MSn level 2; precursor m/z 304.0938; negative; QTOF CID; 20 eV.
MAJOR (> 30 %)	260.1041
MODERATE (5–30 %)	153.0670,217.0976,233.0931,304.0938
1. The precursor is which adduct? [M-H]-
2. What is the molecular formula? C14H15N3O5
3. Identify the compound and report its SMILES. CC(C)N1C(=O)CC(NC(=O)c2ccc(C(=O)O)nc2)C1=O
